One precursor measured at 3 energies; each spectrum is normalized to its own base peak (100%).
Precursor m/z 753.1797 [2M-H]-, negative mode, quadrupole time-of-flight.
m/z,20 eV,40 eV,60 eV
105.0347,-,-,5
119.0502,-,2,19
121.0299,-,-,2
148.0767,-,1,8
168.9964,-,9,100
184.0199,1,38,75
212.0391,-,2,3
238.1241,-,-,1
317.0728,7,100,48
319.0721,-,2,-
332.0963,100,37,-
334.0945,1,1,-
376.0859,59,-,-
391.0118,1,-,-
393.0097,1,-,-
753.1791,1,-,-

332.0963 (C17H18NO4S-) rules the low-energy spectrum, and 168.9964 (C7H5O3S-) rules the high-energy one.
FRAGMENTS: 376.0859 C18H18NO6S-, 332.0963 C17H18NO4S-, 168.9964 C7H5O3S-, 119.0502 C8H7O-
FORMULA: C18H19NO6S
SMILES: c1cc2c(cc1C)OCCN2S(=O)(=O)c1cc(CC(=O)O)ccc1OC
